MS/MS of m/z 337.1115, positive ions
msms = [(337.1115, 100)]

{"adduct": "[M+H]+", "candidate_formulas": "C18H16N4OS (-0.8 ppm), C10H20N6O3S2 (+1.2 ppm), C10H18ClFN8S (-1.6 ppm); 38 CHNOPSFCl formulas within 5 ppm", "formula": "C18H16N4OS", "precursor_ion": "C18H17N4OS+", "instrument": "Orbitrap ID-X", "collision_energy": "NCE 20%"}
